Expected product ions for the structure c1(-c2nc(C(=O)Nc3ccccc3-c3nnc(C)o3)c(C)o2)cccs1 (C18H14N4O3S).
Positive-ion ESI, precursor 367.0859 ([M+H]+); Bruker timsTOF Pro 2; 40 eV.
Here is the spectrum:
**tall (over 30%)** 122.006	164.017	192.012
**medium (5 to 30%)** 150.001	194.009
**short (up to 5%)** 94.995	110.990	124.002	166.013	171.056	212.082	239.027	240.077	266.038
Collision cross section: 183.4
